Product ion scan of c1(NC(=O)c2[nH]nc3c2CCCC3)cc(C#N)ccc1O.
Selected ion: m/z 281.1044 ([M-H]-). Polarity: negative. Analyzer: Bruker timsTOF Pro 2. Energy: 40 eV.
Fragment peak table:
121.0773  3, 132.0332  8, 133.0409  100, 159.0202  12, 235.0623  2, 263.0948  5
CCS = 167.0
